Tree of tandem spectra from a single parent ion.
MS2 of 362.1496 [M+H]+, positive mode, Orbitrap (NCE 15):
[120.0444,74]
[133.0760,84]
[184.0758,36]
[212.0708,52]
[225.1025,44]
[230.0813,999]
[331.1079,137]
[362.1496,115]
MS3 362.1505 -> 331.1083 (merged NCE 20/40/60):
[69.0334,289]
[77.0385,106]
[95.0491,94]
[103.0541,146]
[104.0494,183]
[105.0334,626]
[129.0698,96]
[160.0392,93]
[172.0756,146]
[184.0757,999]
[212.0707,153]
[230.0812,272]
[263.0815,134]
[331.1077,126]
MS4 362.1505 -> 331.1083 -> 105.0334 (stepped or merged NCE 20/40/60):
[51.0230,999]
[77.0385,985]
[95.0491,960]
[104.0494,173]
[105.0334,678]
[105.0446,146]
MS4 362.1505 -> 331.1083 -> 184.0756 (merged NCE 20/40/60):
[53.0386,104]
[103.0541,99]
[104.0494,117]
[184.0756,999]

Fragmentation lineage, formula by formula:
C21H20N3O3+ -(CH5N)-> C20H15N2O3+ -(C13H10N2O2)-> C7H5O+
C21H20N3O3+ -(CH5N)-> C20H15N2O3+ -(C8H5NO2)-> C12H10NO+
Molecular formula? C21H19N3O3. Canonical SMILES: CNC(=O)c1cccc(NC(=O)c2nc(-c3ccccc3)oc2C2CC2)c1.
